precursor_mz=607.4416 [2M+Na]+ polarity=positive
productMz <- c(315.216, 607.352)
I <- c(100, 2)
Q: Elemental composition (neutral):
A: C16H28N4O
Q: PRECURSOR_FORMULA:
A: C32H56N8NaO2+
Q: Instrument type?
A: Bruker timsTOF Pro 2
Q: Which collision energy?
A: stepped 20/40/60 eV
Q: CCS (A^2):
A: 252.8
